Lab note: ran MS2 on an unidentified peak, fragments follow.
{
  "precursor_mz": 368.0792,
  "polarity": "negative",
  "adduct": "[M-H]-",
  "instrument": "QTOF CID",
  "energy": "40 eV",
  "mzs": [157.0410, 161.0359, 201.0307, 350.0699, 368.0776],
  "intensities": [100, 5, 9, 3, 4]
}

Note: [M-H]- assumed; M = 368.0792 + 1.0073 = 369.0865 Da.
125 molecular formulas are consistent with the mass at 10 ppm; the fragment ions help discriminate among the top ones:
C20H11N5O3 +0.8 ppm, 100%
C14H17Cl2N7O -1.9 ppm, 100%
C17H12FN5O4 -2.3 ppm, 100%
C12H15N7O5S +2.5 ppm, 100%
C19H16ClN3O3 -4.2 ppm, 100%
Coverage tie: C19H16ClN3O3 and C20H11N5O3. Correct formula C19H16ClN3O3, mass error -4.2 ppm, RDBE 13.
Fragment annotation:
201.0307 C10H5N2O3-, loss of C9H10ClN
161.0359 C8H5N2O2-, loss of C11H10ClNO
157.0410 C9H5N2O-, loss of C10H10ClNO2
The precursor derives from 3-[2-(5-chloro-1,2,3,4-tetrahydroisoquinolin-2-yl)-2-oxoethyl]-1,2,3,4-tetrahydroquinazoline-2,4-dione (C19H16ClN3O3), SMILES O=C(Cn1c(=O)[nH]c2ccccc2c1=O)N1CCc2c(Cl)cccc2C1.
